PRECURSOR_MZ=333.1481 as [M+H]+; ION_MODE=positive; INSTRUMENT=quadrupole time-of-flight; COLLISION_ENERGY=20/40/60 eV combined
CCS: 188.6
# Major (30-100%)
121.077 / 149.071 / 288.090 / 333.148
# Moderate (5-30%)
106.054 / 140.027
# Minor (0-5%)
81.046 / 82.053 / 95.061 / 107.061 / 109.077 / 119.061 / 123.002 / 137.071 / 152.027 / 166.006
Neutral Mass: 332.1404
Precursor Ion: C17H22ClN4O+
Fragments: 288.090 C15H15ClN3O+; 149.071 C8H9N2O+; 140.027 C7H7ClN+; 121.077 C7H9N2+; 81.046 C4H5N2+
Neutral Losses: C2H7N (dimethylamine or ethylamine) to 288.090
Formula: C17H21ClN4O
Rdbe: 9
Groups: amide, tertiary amine, benzene ring, imidazole, aryl chloride
Smiles: CN(C)Cc1ccc(NC(=O)C2CCc3nccn3C2)cc1Cl
Name: N-{3-chloro-4-[(dimethylamino)methyl]phenyl}-5H,6H,7H,8H-imidazo[1,2-a]pyridine-6-carboxamide
